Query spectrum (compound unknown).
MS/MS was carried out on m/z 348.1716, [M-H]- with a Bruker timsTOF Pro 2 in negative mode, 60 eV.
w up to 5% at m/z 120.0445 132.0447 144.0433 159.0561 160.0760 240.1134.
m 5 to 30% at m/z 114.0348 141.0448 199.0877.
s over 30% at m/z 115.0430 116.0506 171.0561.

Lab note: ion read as [M-H]-, so M = 348.1716 + 1.0073 = 349.1789 Da.
Accurate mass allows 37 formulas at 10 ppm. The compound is C21H23N3O2 (-0.4 ppm, 12 rings plus double bonds).
Which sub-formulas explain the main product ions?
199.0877 C12H11N2O-, loss of C9H11NO
171.0561 C10H7N2O-, loss of C11H15NO
160.0760 C10H10NO-, loss of C11H12N2O
141.0448 C9H5N2-, loss of C12H17NO2
116.0506 C8H6N-, loss of C13H16N2O2
115.0430 C8H5N-, loss of C13H17N2O2
114.0348 C8H4N-, loss of C13H18N2O2
Assign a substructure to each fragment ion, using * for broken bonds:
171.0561 *CNC(=O)c1ccc2cc[nH]c2c1
160.0760 *Oc1cccc(N2CCC(*)C2)c1
116.0506 *c1ccc2cc[nH]c2c1
115.0430 *c1ccc2cc[nH]c2c1
Match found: C21H23N3O2 / COc1cccc(N2CCC(CNC(=O)c3ccc4cc[nH]c4c3)C2)c1
